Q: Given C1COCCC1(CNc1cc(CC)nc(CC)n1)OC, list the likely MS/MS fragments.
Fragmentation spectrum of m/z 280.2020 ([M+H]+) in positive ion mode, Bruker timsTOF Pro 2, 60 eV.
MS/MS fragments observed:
{77.039, 251} [C6H5+], {80.050, 208} [C5H6N+]
{93.058, 227} [C6H7N+], {97.077, 461}
{121.077, 808} [C7H9N2+], {131.073, 239}
{135.092, 389} [C8H11N2+], {136.100, 393} [C8H12N2+]
{137.097, 759}, {150.103, 188} [C8H12N3+]
{152.119, 1000} [C8H14N3+], {164.119, 506} [C9H14N3+]
{202.134, 303} [C12H16N3+], {218.166, 247} [C13H20N3+]
